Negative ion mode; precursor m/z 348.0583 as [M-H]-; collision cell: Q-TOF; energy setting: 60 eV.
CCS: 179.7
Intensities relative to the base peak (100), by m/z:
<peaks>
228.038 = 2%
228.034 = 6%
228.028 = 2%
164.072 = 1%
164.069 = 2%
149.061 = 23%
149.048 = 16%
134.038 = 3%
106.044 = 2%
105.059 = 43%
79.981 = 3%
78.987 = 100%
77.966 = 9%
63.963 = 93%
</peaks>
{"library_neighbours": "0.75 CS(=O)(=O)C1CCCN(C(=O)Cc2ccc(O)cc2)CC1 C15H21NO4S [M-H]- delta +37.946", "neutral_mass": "349.0654", "candidate_formulas": "C13H19NO6S2 (+0.6 ppm), C24H12ClN (-0.7 ppm), C8H12ClF4N7O2 (-6.1 ppm), C13H11F4N3O4 (-8.6 ppm); 104 CHNOPSFCl formulas within 10 ppm", "formula": "C13H19NO6S2", "precursor_ion": "C13H18NO6S2-", "smiles": "C(CCNS(=O)(=O)c1cc(C(=O)OC)ccc1C)S(C)(=O)=O"}
